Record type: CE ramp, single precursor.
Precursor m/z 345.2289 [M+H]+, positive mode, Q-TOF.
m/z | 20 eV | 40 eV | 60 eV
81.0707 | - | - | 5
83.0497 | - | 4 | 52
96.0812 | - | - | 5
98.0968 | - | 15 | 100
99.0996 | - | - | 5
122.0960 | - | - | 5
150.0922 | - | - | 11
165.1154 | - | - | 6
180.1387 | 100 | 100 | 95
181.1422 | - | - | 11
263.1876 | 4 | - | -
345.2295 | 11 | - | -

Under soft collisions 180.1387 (C11H18NO+) leads; under hard collisions 98.0968 (C6H12N+) leads.
- Peak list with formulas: 180.1387 C11H18NO+; 150.0922 C9H12NO+; 98.0968 C6H12N+; 83.0497 C5H7O+
- Composition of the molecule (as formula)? C19H28N4O2
- 2D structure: CC1CC1C(=O)Nc1cnn(CC2CCCCN2C(=O)C2CC2C)c1
